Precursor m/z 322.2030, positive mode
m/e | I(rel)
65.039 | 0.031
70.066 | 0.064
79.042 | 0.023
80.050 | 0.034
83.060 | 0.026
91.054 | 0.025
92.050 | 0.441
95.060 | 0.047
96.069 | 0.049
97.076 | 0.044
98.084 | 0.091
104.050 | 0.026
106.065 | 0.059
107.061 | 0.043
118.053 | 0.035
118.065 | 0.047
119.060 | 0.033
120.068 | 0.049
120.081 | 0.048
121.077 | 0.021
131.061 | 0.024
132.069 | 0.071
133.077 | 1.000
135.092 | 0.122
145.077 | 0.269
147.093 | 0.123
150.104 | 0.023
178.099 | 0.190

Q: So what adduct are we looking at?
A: [M+H]+
Q: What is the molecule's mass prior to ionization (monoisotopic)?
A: 321.1953
Q: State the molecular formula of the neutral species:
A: C19H23N5
Q: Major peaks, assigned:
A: 145.077 C9H9N2+, 133.077 C8H9N2+, 92.050 C6H6N+
Q: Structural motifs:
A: tertiary amine, pyridine, piperazine, imidazole
Q: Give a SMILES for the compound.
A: Cc1ccn2c(CN3CCN(Cc4ccncc4)CC3)cnc2c1
Q: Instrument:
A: Bruker timsTOF Pro 2
Q: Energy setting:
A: 60 eV
Q: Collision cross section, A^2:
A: 186.8
